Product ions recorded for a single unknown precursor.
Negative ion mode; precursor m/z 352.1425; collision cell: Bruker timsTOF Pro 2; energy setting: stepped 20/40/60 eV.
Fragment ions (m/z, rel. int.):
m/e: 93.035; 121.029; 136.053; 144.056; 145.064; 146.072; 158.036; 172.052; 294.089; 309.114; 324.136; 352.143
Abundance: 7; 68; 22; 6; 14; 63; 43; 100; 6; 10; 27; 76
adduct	[M-H]-
precursor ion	C18H18N5O3-
fragments	144.056 C8H6N3-, 121.029 C7H5O2-, 93.035 C6H5O-
formula	C18H19N5O3
rdbe	12
groups	amide; methoxy; benzene ring
smiles	COc1ccc(OC)c(CC(=O)Nc2ccc(C)c(-n3cnnn3)c2)c1
name	2-(2,5-dimethoxyphenyl)-N-[4-methyl-3-(1H-1,2,3,4-tetrazol-1-yl)phenyl]acetamide
